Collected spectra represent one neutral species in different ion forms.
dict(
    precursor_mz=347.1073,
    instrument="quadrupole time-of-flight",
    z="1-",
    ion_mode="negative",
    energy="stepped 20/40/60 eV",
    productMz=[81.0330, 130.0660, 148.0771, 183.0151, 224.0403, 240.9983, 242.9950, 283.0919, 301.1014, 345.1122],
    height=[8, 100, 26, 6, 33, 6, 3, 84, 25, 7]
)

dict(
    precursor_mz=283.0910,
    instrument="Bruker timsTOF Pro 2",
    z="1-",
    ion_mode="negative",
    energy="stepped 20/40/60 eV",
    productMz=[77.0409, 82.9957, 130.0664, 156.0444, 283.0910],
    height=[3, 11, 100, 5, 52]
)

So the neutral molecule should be 302.1091 from 347.1073 as [M+HCOO]-; 302.1088 from 283.0910 as [M-H-H2O]-.
{"formula": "C16H18N2O2S", "fragments": "from the [M-H-H2O]- precursor, 156.0444 C10H6NO-; 130.0664 C9H8N-; 82.9957 C4H3S-", "smiles": "CC(NC(=O)NC1c2ccccc2CC1O)c1cccs1"}
